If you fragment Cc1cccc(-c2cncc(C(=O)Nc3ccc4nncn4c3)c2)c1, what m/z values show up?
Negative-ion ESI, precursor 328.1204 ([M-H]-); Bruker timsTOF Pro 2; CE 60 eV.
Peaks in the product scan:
159.032 100
108.021 53
130.017 17
168.083 16
258.103 13
116.025 12
131.037 11
91.029 10
92.026 8
89.014 6
119.038 5
80.025 5
141.071 5
103.031 5
76.019 5
104.026 5
Collision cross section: 187.7
